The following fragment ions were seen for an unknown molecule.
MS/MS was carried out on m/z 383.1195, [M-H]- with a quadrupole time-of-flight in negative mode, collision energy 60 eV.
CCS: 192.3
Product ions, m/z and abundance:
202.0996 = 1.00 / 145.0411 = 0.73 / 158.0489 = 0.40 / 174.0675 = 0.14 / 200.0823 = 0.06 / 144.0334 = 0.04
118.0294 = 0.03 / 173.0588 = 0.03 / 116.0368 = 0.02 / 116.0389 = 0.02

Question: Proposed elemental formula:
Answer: C19H20N4O3S
Question: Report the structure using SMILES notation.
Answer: CCN(Cc1nc2ccccc2c(=O)[nH]1)C(=O)CNC(=O)c1ccc(C)s1
